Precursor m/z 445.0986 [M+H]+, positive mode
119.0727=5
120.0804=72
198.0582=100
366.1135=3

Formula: C22H21ClN2O4S
Fragments: 198.0582 C9H12NO2S+, 120.0804 C8H10N+, 119.0727 C8H9N+
Smiles: CC(C(=O)Nc1cc(Cl)ccc1Oc1ccccc1)N(c1ccccc1)S(C)(=O)=O
Instrument: Orbitrap ID-X
Collision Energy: NCE 20
